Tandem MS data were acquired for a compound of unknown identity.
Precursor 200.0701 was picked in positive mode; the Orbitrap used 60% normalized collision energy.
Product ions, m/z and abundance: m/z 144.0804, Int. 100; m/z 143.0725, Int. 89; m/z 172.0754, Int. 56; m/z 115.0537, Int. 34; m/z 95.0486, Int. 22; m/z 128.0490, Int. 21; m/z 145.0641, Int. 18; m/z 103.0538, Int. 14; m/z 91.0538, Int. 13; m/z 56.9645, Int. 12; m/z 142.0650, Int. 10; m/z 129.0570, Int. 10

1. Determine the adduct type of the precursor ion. [M+H-2H2O]+
2. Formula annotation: C12H13NO4
3. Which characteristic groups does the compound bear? carboxylic acid; lactam; methoxy; benzene ring
4. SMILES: COc1cccc(N2CC(C(=O)O)CC2=O)c1
